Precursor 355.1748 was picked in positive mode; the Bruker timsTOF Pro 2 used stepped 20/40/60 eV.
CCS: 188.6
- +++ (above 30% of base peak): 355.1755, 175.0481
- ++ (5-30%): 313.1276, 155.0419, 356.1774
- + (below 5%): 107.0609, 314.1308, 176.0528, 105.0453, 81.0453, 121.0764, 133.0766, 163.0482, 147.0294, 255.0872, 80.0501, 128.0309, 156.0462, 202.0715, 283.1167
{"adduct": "[M+H]+", "formula": "C17H21F3N4O", "groups": "alcohol, aniline nitrogen, pyridine, pyrrolidine, pyrazole, trifluoromethyl", "smiles": "CC(C)n1cc(C2CN(c3ccnc(C(F)(F)F)c3)CC2CO)cn1"}
